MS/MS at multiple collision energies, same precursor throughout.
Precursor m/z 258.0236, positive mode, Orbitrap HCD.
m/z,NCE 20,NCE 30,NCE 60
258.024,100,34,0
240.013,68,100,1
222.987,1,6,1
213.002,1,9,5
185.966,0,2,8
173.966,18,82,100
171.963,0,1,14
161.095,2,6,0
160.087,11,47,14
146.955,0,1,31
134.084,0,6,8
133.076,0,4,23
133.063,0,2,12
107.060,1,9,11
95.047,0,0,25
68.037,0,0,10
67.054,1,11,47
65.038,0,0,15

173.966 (C4H5BrN3+) becomes the base peak at high energy, while 258.024 (C9H13BrN3O+) holds that role at low energy.
1. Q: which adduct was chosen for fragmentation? [M+H]+
2. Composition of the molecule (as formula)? C9H12BrN3O
3. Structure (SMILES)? OC1(CNc2ncncc2Br)CCC1
